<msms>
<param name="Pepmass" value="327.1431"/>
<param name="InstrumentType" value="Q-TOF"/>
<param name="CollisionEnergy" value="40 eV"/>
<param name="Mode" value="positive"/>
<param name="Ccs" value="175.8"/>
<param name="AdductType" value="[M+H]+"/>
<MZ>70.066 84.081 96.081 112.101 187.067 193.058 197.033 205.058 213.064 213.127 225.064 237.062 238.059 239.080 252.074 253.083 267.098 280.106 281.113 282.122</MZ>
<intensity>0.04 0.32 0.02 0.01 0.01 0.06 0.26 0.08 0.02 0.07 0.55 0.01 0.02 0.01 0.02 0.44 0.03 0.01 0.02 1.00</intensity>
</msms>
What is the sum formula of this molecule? C15H17F3N4O. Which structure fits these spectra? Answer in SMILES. CC(C(N)=O)N1CCN(c2ccc(C(F)(F)F)c(C#N)c2)CC1.
